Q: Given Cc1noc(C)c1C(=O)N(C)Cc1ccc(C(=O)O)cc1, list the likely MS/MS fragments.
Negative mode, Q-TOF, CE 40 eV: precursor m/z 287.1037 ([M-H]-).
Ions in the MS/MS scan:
    228.092 = 8 (C13H12N2O2-)
    213.079 = 3 (C13H11NO2-)
    213.065 = 3 (C12H9N2O2-)
    210.081 = 16 (C13H10N2O-)
    171.068 = 10
    153.067 = 99 (C7H9N2O2-)
    122.025 = 3 (C6H4NO2-)
    98.060 = 3 (C5H8NO-)
    96.045 = 100 (C5H6NO-)
    94.030 = 3 (C5H4NO-)
    78.034 = 7 (C5H4N-)
